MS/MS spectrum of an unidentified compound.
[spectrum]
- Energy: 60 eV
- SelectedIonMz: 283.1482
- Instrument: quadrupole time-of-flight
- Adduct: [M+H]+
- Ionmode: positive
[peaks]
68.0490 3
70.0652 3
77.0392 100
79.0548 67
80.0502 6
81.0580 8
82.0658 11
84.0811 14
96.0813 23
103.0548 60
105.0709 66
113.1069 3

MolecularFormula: C14H22N2O2S. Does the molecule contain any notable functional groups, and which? tertiary amine, sulfonamide, benzene ring. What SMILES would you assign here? CCc1ccccc1S(=O)(=O)N1CC(CN(C)C)C1.
